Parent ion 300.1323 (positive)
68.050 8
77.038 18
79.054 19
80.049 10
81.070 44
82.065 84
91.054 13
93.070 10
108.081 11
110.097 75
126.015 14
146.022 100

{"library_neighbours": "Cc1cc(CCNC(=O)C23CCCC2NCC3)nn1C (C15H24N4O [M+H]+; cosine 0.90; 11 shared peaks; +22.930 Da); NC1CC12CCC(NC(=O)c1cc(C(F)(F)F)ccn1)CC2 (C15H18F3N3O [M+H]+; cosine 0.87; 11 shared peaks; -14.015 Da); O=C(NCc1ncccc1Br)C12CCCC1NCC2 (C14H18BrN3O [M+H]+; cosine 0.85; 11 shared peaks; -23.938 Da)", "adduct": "[M+H]+", "candidate_formulas": "C14H16F3N3O (+1.6 ppm), C11H17F4N3O2 (-2.2 ppm), C11H17N5O5 (+6.9 ppm), C11H20F3N3OS (-9.7 ppm); 32 CHNOPSFCl formulas within 10 ppm", "formula": "C14H16F3N3O", "fragments": "146.022 C6H3F3N+, 126.015 C6H2F2N+, 110.097 C7H12N+, 91.054 C7H7+, 82.065 C5H8N+, 81.070 C6H9+, 79.054 C6H7+, 77.038 C6H5+", "smiles": "O=C(NC12CCCC1NCC2)c1cc(C(F)(F)F)ccn1", "instrument": "Bruker timsTOF Pro 2", "collision_energy": "60 eV", "ccs": "168.3"}
